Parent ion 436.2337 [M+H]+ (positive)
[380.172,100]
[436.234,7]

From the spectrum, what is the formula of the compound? C24H29N5O3
Parent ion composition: C24H30N5O3+
Canonical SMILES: C(=O)(Nc1ccc2c(c1)OCC(=O)N2C)c1cc(C(C)C)nc2c1c(C)nn2C(C)(C)C
Instrument: Orbitrap ID-X
Which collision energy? NCE 20%
